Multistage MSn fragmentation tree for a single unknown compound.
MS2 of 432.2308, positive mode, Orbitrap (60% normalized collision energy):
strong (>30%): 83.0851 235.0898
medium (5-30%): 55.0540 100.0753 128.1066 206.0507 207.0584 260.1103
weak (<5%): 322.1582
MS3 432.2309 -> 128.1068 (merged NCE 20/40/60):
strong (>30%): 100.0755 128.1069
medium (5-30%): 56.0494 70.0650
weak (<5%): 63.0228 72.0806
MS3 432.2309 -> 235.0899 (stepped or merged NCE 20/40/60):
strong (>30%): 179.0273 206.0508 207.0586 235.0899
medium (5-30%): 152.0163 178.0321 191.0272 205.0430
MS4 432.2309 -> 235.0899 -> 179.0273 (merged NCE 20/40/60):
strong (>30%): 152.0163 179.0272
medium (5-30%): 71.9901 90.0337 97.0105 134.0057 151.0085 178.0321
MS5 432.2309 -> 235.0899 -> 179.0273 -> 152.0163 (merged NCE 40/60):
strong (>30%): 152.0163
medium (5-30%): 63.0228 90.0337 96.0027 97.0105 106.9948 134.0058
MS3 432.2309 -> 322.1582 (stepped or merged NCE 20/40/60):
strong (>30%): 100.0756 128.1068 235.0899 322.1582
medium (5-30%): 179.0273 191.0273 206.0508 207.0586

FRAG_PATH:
C23H34N3O3S+ -(C16H20N2O2S)-> C7H14NO+
C23H34N3O3S+ -(C11H19NO2)-> C12H15N2OS+ -(C4H8)-> C8H7N2OS+ -(CHN)-> C7H6NOS+
C23H34N3O3S+ -(C7H10O)-> C16H24N3O2S+
1. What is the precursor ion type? [M+H]+
2. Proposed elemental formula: C23H33N3O3S
3. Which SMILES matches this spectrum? CCOc1cccc2sc(N(CCCN3CCOCC3)C(=O)C3CCCCC3)nc12
